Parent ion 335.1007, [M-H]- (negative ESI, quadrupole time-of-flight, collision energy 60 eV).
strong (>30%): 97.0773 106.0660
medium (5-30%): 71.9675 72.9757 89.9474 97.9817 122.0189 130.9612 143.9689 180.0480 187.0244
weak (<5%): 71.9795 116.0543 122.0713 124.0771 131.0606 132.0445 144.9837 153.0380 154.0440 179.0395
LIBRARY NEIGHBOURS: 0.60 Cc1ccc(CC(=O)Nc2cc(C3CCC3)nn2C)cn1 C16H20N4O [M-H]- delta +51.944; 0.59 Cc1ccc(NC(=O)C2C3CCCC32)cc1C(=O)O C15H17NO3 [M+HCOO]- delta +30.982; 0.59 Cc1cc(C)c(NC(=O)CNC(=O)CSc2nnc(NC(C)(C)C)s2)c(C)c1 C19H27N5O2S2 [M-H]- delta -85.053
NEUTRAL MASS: 336.1079
FORMULA: C15H20N4OS2
FRAGMENTS: 180.0480 C9H10NOS-; 143.9689 C3H2N3S2-; 106.0660 C7H8N-; 72.9757 C2HOS-; 71.9675 C2OS-
RDBE: 8
SMILES: Cc1ccccc1NC(=O)CSc1nnc(NCC(C)C)s1
NAME: N-(2-methylphenyl)-2-({5-[(2-methylpropyl)amino]-1,3,4-thiadiazol-2-yl}sulfanyl)acetamide
